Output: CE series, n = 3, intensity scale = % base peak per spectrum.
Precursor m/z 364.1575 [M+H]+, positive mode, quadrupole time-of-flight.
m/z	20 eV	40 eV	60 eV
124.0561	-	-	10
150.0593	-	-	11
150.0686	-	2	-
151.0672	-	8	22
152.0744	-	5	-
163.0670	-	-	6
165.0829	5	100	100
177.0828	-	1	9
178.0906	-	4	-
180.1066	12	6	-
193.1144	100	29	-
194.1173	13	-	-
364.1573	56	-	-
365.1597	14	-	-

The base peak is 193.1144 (C11H14FN2+) when the collision energy is low and 165.0829 (C9H10FN2+) when it is high.
Interpreted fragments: 193.1144 C11H14FN2+, 180.1066 C10H13FN2+, 165.0829 C9H10FN2+, 151.0672 C8H8FN2+, 150.0593 C8H7FN2+, 124.0561 C7H7FN+
What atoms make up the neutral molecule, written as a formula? C20H18FN5O
Annotated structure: CN1CCCN(Cc2nnc(-c3ccc(C#N)cc3)o2)c2cc(F)ccc21
